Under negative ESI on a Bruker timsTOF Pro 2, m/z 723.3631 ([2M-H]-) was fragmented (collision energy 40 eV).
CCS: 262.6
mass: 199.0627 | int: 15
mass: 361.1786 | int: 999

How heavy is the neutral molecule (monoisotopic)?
362.1855
Neutral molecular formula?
C20H22N6O
What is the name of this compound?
1-(1-methyl-1H-pyrazol-5-yl)-N-{[3-(4H-1,2,4-triazol-3-yl)phenyl]methyl}bicyclo[2.1.1]hexane-5-carboxamide
Connectivity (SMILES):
Cn1nccc1C12CCC(C1)C2C(=O)NCc1cccc(-c2nnc[nH]2)c1
